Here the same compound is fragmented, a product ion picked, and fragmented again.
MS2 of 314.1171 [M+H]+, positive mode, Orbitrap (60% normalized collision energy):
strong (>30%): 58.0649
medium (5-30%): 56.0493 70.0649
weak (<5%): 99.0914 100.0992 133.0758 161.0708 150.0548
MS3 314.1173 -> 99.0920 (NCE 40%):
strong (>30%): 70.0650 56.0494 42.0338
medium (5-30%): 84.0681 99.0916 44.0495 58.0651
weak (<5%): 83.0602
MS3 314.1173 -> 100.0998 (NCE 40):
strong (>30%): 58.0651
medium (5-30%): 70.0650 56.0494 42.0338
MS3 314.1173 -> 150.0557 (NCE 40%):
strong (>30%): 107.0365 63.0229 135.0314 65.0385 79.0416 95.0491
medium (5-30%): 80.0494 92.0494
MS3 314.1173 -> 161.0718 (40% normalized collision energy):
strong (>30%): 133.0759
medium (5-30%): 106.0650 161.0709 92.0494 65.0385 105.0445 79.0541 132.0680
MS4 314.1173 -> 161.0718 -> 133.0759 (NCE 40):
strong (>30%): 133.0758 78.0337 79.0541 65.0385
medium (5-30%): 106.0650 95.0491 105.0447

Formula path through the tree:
C13H20N3O4S+ -(C8H9NO4S)-> C5H11N2+
C13H20N3O4S+ -(C8H8NO4S)-> C5H12N2+
C13H20N3O4S+ -(C5H12N2O2S)-> C8H8NO2+
{"formula": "C13H19N3O4S", "smiles": "COC(=O)c1ccc(S(=O)(=O)N2CCN(C)CC2)nc1C"}
